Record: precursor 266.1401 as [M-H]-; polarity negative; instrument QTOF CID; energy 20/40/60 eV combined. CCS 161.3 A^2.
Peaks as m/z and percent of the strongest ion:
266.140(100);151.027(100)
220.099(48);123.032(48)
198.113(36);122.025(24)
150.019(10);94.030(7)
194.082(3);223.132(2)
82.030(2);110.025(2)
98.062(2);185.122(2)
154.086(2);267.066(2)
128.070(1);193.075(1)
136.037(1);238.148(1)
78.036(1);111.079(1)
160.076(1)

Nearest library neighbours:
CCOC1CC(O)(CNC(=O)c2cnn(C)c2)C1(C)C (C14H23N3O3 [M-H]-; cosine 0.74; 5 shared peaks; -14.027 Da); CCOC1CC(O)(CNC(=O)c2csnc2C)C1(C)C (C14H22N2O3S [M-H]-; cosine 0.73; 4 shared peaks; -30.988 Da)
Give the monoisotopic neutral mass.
267.1471
Neutral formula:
C14H21NO4
Double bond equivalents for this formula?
5
Top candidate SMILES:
CCOC1CC(O)(CNC(=O)c2ccoc2)C1(C)C
